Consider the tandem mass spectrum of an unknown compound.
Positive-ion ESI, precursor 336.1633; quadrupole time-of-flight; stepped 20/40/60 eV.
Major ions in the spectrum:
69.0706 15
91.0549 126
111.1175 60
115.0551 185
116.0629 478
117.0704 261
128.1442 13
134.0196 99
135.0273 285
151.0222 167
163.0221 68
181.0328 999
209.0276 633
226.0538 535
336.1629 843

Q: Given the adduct [M+H]+, what is the neutral mass? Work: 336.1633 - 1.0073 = 335.1560 Da.
Filtering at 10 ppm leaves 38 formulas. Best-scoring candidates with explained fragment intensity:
C18H25NO3S +1.5 ppm, 86%
C10H21N7O6 +2.1 ppm, 76%
C19H18FN5 +4.2 ppm, 84%
C12H26N5O2PS +4.6 ppm, 77%
Fragment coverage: C18H25NO3S equals C19H18FN5. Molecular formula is C18H25NO3S (+1.5 ppm, RDBE 7).
Sub-formulas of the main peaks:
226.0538 C10H12NO3S+, loss of C8H14
209.0276 C10H9O3S+, loss of C8H17N
181.0328 C9H9O2S+, loss of C9H17NO
151.0222 C8H7OS+, loss of C10H19NO2
135.0273 C8H7S+, loss of C10H19NO3
117.0704 C9H9+, loss of C9H17NO3S
116.0629 C9H8+, loss of C9H18NO3S
115.0551 C9H7+, loss of C9H19NO3S
91.0549 C7H7+, loss of C11H19NO3S; benzyl/tropylium
Fragment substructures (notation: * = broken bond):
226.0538 *NC(=O)C1CCS(=O)(=O)c2ccccc21
209.0276 *C(=O)C1CCS(=O)(=O)c2ccccc21
181.0328 *C1CCS(=O)(=O)c2ccccc21
Assigned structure CC1CCC(NC(=O)C2CCS(=O)(=O)c3ccccc32)CC1C; molecular formula C18H25NO3S.
